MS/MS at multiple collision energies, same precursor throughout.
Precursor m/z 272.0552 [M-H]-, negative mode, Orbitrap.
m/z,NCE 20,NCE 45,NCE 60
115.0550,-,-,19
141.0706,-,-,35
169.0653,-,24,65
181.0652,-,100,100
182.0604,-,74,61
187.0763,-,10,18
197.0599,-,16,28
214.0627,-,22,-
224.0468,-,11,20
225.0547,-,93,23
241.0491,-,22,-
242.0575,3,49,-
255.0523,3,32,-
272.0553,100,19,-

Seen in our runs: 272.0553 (C14H10NO5-) tops the low-energy scan, 181.0652 (C13H9O-) tops the high-energy scan.
FRAGMENTS	255.0523 C14H9NO4-; 242.0575 C14H10O4-; 241.0491 C14H9O4-; 225.0547 C14H9O3-; 224.0468 C14H8O3-; 214.0627 C13H10O3-; 197.0599 C13H9O2-; 181.0652 C13H9O-
FORMULA	C14H11NO5
CLASS	Benzenoids > Benzene and substituted derivatives > Benzophenones
NAME	Tolcapone
SMILES	Cc1ccc(C(=O)c2cc(O)c(O)c([N+](=O)[O-])c2)cc1
